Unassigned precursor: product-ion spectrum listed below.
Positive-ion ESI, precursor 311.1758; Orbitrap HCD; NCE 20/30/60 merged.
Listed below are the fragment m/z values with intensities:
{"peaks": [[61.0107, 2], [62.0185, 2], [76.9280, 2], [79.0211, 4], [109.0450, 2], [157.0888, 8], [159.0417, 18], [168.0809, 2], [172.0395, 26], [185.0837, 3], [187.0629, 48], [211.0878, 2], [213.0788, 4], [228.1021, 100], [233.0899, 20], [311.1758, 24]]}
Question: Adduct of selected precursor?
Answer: [M+H-H2O]+
Question: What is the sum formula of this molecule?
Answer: C19H24N2O3
Question: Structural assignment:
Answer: COc1ccc2c(c1)c(C(=O)NCC(O)C1CC1)c(C)n2C1CC1
